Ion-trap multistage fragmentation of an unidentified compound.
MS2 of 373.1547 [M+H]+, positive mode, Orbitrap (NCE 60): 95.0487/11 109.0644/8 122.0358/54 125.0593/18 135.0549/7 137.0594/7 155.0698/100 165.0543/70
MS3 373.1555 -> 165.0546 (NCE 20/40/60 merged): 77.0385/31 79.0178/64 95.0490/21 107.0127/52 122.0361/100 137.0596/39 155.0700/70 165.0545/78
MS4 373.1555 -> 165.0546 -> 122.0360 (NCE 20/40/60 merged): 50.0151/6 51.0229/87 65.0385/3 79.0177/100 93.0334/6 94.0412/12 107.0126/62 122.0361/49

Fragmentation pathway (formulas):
C20H22FN2O4+ -(C11H13FN2O)-> C9H9O3+ -(C2H3O)-> C7H6O2+
Q: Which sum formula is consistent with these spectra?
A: C20H21FN2O4
Q: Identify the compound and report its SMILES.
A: COc1cc(OC)cc(C(=O)NCC2CC(=O)N(c3ccc(F)cc3)C2)c1
